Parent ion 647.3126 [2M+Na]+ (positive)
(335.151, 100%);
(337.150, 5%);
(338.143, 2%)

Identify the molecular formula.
C14H24N4O2S
Instrument:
Bruker timsTOF Pro 2
Energy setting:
20 eV
Collision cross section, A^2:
251.9
